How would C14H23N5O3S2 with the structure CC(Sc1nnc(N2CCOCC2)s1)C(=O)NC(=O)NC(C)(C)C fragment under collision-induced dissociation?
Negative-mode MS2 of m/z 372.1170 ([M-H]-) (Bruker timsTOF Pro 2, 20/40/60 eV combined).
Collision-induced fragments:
{66.0091   26; 89.9472   132; 129.0119   31; 154.0079   435; 185.9804   999; 202.0123   171; 273.0485   932}
